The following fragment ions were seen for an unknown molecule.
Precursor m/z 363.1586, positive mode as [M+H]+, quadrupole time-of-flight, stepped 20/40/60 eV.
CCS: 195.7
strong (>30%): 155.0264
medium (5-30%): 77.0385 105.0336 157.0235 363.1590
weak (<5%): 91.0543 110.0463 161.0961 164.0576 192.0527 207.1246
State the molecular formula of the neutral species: C18H23ClN4O2. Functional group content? methoxy; tertiary amine; aniline nitrogen; benzene ring; piperazine; pyrimidine; aryl chloride. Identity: 2-{4-[(3-chloro-4-methoxyphenyl)methyl]piperazin-1-yl}-4-ethoxypyrimidine. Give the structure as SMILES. CCOc1ccnc(N2CCN(Cc3ccc(OC)c(Cl)c3)CC2)n1.
